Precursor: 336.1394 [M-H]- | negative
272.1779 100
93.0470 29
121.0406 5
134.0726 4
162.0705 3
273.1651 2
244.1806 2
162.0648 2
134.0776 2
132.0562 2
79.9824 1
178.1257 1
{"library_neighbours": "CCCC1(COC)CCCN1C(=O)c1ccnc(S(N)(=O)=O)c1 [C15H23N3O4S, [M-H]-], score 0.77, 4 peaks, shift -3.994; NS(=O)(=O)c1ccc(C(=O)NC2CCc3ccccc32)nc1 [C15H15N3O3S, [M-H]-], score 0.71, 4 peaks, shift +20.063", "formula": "C16H23N3O3S", "precursor_ion": "C16H22N3O3S-", "rdbe": "7", "groups": "amide, sulfonamide, pyridine, pyrrolidine", "smiles": "NS(=O)(=O)c1cc(C(=O)N2CCC(CC3CCCC3)C2)ccn1", "instrument": "Bruker timsTOF Pro 2", "collision_energy": "40 eV", "ccs": "182.4"}
